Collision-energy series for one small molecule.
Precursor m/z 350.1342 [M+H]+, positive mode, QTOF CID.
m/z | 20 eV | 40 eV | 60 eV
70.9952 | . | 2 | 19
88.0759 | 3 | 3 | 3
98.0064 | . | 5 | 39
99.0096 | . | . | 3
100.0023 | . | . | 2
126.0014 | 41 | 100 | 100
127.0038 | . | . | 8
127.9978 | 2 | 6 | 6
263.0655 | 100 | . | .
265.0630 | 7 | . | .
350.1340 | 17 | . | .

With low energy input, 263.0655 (C13H12FN2OS+) is the prominent product ion; with high energy input, 126.0014 (C5H4NOS+) is.
So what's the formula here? C17H20FN3O2S
Putative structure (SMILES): c1(F)ccc(C(CNC(=O)c2scnc2C)N2CCOCC2)cc1
